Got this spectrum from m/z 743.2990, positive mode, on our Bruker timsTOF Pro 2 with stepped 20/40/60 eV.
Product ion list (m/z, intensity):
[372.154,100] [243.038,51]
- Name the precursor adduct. [2M+H]+
- Neutral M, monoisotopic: 371.1457
- What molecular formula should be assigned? C17H20F3N3O3
